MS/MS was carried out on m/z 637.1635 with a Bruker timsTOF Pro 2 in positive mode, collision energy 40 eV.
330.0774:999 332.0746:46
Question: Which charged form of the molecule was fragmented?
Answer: [2M+Na]+
Question: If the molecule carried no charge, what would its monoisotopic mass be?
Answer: 307.0878
Question: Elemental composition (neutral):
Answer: C15H17NO4S
